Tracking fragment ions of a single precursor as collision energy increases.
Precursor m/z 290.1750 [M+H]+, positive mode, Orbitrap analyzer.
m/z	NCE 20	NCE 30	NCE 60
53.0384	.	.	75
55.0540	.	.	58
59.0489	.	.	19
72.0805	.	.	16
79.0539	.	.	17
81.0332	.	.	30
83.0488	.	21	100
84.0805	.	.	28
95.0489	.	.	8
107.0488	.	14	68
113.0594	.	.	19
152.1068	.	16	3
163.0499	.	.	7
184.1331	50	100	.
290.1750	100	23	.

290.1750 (C17H24NO3+) rules the low-energy spectrum, and 83.0488 (C5H7O+) rules the high-energy one.
Question: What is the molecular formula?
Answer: C17H23NO3
Question: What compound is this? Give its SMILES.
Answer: COC(=O)C1(CN2Cc3ccccc3OC(C)(C)C2)CC1
